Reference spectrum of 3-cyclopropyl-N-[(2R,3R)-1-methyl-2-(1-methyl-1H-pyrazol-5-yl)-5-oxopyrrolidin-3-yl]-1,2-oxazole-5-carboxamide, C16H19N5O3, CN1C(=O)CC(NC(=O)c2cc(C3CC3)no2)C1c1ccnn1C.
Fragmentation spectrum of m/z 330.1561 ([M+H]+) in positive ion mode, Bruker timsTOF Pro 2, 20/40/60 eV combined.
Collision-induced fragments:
80.0497 10 C5H6N+
96.0447 10 C5H6NO+
108.0448 23 C6H6NO+
119.0609 7 C7H7N2+
136.0396 14 C7H6NO2+
162.0670 21 C8H8N3O+
164.0829 5 C8H10N3O+
178.0981 38 C9H12N3O+
190.0615 7 C9H8N3O2+
206.0933 10 C10H12N3O2+
220.1088 11 C11H14N3O2+
248.1038 46 C12H14N3O3+
271.1195 50 C14H15N4O2+
273.1350 16 C14H17N4O2+
299.1145 92 C15H15N4O3+
330.1565 100 C16H20N5O3+
